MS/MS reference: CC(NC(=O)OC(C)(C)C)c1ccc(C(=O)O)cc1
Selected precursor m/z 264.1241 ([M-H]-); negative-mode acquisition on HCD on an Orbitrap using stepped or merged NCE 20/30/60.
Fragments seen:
Major, 30-100%: [41.9980 146.0603 264.1229]
Moderate, 5-30%: [118.0654 121.0288 126.0352 144.0457 164.0707 208.0604 220.1333]
Minor, 0-5%: [57.0340 57.9929 80.0499 148.0399 244.0980]
